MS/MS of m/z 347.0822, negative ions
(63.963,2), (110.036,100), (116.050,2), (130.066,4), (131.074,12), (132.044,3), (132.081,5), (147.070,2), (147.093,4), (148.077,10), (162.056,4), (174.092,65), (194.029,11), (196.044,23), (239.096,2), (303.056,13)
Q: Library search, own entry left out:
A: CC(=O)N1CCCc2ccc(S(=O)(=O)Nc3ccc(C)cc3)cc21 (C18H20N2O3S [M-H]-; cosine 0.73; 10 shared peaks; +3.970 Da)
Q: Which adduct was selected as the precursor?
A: [M-H]-
Q: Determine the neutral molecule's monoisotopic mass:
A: 348.0892
Q: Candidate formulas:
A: C14H24Cl2F2OS (+0.5 ppm), C15H16N4O4S (+0.7 ppm), C10H14ClF5N6 (+1.8 ppm); 106 CHNOPSFCl formulas within 10 ppm
Q: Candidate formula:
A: C15H16N4O4S
Q: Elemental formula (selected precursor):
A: C15H15N4O4S-
Q: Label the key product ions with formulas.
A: 303.056 C13H11N4O3S-, 196.044 C9H10NO2S-, 174.092 C11H12NO-, 131.074 C9H9N-, 110.036 C4H4N3O-
Q: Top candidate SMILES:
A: CC(=O)N1CCCc2ccc(S(=O)(=O)Nc3ccc(O)nn3)cc21
Q: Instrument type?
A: Bruker timsTOF Pro 2
Q: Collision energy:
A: 60 eV
Q: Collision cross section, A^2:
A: 180.3
